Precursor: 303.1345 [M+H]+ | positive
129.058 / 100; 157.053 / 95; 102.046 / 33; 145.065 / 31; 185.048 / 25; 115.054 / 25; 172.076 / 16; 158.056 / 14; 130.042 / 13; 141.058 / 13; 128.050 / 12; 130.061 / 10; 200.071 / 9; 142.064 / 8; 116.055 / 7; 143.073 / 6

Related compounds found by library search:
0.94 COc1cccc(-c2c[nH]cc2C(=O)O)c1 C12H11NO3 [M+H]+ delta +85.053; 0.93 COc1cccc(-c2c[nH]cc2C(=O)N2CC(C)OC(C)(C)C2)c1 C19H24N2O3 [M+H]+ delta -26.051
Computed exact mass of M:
302.1267
Candidate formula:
C16H18N2O4
Key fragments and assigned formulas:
200.071 C12H10NO2+; 185.048 C11H7NO2+; 172.076 C11H10NO+; 157.053 C10H7NO+; 142.064 C10H8N+; 141.058 C10H7N+; 129.058 C9H7N+; 128.050 C9H6N+
Proposed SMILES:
c1(-c2cccc(OC)c2)c[nH]cc1C(=O)NCCC(=O)OC
Chemical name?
methyl 3-{[4-(3-methoxyphenyl)-1H-pyrrol-3-yl]formamido}propanoate
Instrument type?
Bruker timsTOF Pro 2
Which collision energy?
60 eV
CCS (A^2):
169.1
